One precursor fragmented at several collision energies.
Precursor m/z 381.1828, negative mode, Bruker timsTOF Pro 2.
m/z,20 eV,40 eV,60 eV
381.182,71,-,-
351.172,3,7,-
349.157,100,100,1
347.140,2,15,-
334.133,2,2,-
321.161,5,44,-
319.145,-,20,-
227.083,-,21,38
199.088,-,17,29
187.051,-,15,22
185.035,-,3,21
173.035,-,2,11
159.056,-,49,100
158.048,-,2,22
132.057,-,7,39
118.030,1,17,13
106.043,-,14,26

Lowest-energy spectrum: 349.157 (C21H21N2O3-) on top. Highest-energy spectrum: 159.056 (C9H7N2O-) on top.
- Anyone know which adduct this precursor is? [M-H]-
- Assign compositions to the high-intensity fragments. 349.157 C21H21N2O3-, 347.140 C21H19N2O3-, 321.161 C20H21N2O2-, 319.145 C20H19N2O2-, 227.083 C13H11N2O2-, 199.088 C12H11N2O-, 187.051 C10H7N2O2-, 185.035 C10H5N2O2-
- Which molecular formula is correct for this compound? C22H26N2O4
- Structure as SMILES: COC(=O)Nc1cccc(C(=O)N2CCC(Cc3ccc(OC)cc3)CC2)c1
- Can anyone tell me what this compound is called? methyl N-(3-{4-[(4-methoxyphenyl)methyl]piperidine-1-carbonyl}phenyl)carbamate
